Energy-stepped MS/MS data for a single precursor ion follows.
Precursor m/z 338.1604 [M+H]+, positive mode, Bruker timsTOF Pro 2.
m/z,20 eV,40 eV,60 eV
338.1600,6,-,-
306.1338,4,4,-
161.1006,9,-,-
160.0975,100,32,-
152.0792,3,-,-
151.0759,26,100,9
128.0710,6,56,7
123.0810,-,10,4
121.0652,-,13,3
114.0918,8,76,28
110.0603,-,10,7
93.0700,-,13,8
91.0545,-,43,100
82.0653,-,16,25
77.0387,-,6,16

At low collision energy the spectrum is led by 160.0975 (C7H14NO3+); at high energy, 91.0545 (C7H7+) takes over.
Write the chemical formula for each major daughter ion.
160.0975 C7H14NO3+; 151.0759 C9H11O2+; 128.0710 C6H10NO2+; 123.0810 C8H11O+; 121.0652 C8H9O+; 114.0918 C6H12NO+; 110.0603 C6H8NO+; 93.0700 C7H9+
Based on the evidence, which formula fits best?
C17H23NO6
Deduced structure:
COCC1(C(=O)O)CCCN1C(=O)Cc1c(OC)cccc1OC
